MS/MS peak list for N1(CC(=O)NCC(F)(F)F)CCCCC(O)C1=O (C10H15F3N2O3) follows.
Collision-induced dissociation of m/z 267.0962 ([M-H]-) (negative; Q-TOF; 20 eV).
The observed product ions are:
155.044: 11
179.082: 4
219.095: 20
221.091: 14
237.084: 6
239.102: 57
247.090: 25
249.085: 3
267.096: 100
